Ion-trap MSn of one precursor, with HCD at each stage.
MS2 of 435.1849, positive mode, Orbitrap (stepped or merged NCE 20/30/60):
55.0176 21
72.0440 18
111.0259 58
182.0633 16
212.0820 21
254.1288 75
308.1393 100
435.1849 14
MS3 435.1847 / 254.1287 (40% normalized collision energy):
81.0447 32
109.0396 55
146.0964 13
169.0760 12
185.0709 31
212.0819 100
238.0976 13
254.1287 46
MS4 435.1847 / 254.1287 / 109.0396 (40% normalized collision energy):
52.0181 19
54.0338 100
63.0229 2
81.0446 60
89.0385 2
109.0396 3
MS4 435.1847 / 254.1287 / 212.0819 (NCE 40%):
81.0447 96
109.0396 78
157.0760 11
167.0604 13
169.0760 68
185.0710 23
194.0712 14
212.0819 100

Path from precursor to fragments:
C24H27N4O2S+, minus C9H11NOS gives C15H16N3O+, minus C3H6 gives C12H10N3O+
- What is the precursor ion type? [M+H]+
- Formula: C24H26N4O2S
- Identify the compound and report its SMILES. CC(C)c1ccc(-c2cc3c(=O)n(CCC(=O)NCCc4cccs4)ccn3n2)cc1
